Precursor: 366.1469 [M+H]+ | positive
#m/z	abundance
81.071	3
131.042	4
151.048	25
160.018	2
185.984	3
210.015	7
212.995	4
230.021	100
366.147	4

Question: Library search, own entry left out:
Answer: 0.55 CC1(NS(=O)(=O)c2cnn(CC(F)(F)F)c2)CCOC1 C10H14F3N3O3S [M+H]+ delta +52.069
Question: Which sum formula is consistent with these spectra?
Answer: C15H22F3N3O2S
Question: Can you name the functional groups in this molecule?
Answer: sulfonamide, pyrazole, trifluoromethyl
Question: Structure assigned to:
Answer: 1-(2,2,2-trifluoroethyl)-N-{1,7,7-trimethylbicyclo[2.2.1]heptan-2-yl}-1H-pyrazole-4-sulfonamide
Question: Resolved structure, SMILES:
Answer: CC1(C)C2CCC1(C)C(NS(=O)(=O)c1cnn(CC(F)(F)F)c1)C2
Question: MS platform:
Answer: Bruker timsTOF Pro 2
Question: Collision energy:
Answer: 40 eV
Question: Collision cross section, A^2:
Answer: 186.9
